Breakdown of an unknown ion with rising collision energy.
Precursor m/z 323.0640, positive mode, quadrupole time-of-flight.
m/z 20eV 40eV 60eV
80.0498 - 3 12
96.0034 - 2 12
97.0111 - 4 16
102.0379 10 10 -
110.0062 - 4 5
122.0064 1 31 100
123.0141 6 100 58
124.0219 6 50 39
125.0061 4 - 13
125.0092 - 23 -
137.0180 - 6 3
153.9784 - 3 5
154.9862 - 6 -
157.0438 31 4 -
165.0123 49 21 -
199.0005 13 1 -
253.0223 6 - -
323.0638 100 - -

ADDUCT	[M+H]+
FRAGMENTS	199.0005 C7H7N2OS2+; 165.0123 C7H5N2OS+; 157.0438 C6H9N2OS+; 97.0111 C5H5S+; 96.0034 C5H4S+
FORMULA	C13H14N4O2S2
SMILES	Cc1ccsc1-c1nnc(SCc2noc(C(C)C)n2)o1
NAME	2-(3-methylthiophen-2-yl)-5-({[5-(propan-2-yl)-1,2,4-oxadiazol-3-yl]methyl}sulfanyl)-1,3,4-oxadiazole
